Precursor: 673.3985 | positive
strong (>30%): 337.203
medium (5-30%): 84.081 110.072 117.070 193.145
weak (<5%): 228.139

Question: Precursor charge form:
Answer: [2M+H]+
Question: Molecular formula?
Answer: C20H24N4O
Question: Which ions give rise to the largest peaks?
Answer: 337.203 C20H25N4O+; 193.145 C10H17N4+; 84.081 C5H10N+
Question: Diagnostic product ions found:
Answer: 84.081 = tetrahydropyridinium (piperidine type)
Question: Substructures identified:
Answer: amide, benzene ring, piperidine
Question: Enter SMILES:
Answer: CN(c1cccnn1)C1CCN(C(=O)C2CCc3ccccc32)CC1
Question: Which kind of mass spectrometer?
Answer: Bruker timsTOF Pro 2
Question: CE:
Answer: stepped 20/40/60 eV
Question: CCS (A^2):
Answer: 250.5
